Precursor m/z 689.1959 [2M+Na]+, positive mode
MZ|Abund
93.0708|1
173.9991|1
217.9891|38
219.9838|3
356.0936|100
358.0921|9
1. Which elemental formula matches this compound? C17H19NO4S
2. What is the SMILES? CCOC1CC(OC(=O)c2csc(-c3ccco3)n2)C12CCC2
3. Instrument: Bruker timsTOF Pro 2
4. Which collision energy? 20/40/60 eV combined
5. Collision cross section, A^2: 254.6
